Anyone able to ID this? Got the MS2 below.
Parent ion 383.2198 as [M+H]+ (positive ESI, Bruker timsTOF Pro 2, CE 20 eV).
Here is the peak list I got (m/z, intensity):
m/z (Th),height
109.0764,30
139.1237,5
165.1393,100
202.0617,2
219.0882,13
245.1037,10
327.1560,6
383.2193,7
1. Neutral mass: 382.2117
2. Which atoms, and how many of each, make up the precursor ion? C20H27N6O2+
3. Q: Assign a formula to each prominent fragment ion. 219.0882 C10H11N4O2+, 165.1393 C10H17N2+, 109.0764 C6H9N2+
4. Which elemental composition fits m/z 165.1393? C10H17N2+
5. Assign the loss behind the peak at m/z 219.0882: C10H16N2
6. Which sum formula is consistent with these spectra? C20H26N6O2
7. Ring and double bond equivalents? 11
8. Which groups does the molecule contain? amide, pyridine, pyrazole
9. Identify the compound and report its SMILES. Cc1nn(C(C)(C)C)cc1C(C)NC(=O)CCc1nc(-c2ccccn2)no1
